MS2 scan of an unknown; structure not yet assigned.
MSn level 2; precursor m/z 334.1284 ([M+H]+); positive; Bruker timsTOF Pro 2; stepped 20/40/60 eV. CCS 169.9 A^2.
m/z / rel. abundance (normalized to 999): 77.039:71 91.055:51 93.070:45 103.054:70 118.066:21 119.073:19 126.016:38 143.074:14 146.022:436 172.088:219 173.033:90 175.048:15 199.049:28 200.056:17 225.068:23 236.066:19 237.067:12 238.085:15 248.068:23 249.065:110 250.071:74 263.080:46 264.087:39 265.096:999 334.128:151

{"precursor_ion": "C16H15F3N5+", "fragments": "265.096 C14H12F3N2+; 250.071 C13H9F3N2+; 249.065 C13H8F3N2+; 173.033 C7H4F3N2+; 172.088 C10H10N3+; 146.022 C6H3F3N+; 103.054 C8H7+; 77.039 C6H5+", "formula": "C16H14F3N5", "name": "N-({3-[(1H-1,2,4-triazol-1-yl)methyl]phenyl}methyl)-4-(trifluoromethyl)pyridin-2-amine", "smiles": "FC(F)(F)c1ccnc(NCc2cccc(Cn3cncn3)c2)c1"}
